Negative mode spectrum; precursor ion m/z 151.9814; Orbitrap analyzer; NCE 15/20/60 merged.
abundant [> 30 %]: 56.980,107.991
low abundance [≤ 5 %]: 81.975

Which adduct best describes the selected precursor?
[M-H]-
Which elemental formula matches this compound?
C6H3NO2S
Formula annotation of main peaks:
107.991 C5H2NS-
Which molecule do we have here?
4-Cyanothiophene-2-carboxylic acid
SMILES:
N#Cc1csc(C(=O)O)c1
